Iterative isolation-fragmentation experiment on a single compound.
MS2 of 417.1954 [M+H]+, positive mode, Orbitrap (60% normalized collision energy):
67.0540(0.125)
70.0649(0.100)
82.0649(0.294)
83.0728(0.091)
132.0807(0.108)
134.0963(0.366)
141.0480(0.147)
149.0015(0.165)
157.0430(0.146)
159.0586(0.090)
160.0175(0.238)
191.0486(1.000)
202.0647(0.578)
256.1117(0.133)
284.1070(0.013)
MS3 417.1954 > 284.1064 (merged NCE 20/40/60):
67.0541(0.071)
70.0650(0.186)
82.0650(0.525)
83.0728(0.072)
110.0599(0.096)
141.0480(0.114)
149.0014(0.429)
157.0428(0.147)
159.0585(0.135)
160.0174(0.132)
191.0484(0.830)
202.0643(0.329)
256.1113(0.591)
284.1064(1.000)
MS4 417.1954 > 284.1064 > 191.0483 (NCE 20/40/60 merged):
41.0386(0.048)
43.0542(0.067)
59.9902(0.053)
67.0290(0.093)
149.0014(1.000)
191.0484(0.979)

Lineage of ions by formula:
C21H29N4O3S+ -(C9H11N)-> C12H18N3O3S+ -(C6H7N)-> C6H11N2O3S+
- Determine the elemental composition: C21H28N4O3S
- Tentative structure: CC(C)n1cnc(S(=O)(=O)N2CCC(C(=O)N3CCc4ccccc4C3)CC2)c1
- Identify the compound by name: 2-(1-{[1-(PROPAN-2-YL)-1H-IMIDAZOL-4-YL]SULFONYL}PIPERIDINE-4-CARBONYL)-1,2,3,4-TETRAHYDROISOQUINOLINE
